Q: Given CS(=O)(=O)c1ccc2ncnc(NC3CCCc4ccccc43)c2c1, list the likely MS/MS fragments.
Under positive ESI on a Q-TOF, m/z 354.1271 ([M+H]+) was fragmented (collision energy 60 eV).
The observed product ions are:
91.054[37] [C7H7+] 115.055[3] [C9H7+] 116.063[9] [C9H8+] 118.053[20] 129.071[7] [C10H9+] 131.086[35] [C10H11+] 133.065[2] 144.056[3] [C8H6N3+] 145.064[100] 224.050[7]
CCS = 188.7
